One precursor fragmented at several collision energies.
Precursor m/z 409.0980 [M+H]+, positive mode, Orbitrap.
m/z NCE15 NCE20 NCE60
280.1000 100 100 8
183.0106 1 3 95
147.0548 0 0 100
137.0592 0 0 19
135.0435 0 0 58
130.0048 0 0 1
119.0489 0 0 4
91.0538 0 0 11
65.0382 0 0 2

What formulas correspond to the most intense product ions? 280.1000 C14H18NO3S+, 183.0106 C8H7O3S+, 91.0538 C7H7+
So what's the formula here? C19H21ClN2O4S
Molecular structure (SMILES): O=S(=O)(c1ccc2c(c1)CCO2)N1CCC(COc2ccncc2Cl)CC1
